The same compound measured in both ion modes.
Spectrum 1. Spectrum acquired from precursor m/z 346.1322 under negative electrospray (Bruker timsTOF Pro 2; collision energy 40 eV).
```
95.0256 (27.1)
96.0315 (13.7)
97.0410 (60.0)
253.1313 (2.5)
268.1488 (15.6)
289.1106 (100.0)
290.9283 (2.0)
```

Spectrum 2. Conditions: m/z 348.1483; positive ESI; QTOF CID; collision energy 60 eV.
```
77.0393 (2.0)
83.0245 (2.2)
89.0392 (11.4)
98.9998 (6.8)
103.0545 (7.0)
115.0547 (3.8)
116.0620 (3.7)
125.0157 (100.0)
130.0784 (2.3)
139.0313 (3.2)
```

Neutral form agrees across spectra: 347.1395 from 346.1322 as [M-H]-; 347.1410 from 348.1483 as [M+H]+.
What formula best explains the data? C18H22ClN3O2
Base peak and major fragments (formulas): from the [M+H]+ precursor, 125.0157 C7H6Cl+; 116.0620 C9H8+; 115.0547 C9H7+; 103.0545 C8H7+; 89.0392 C7H5+
Elucidated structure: Cc1nnc(CC(=O)NCC2(c3ccccc3Cl)CCCCC2)o1
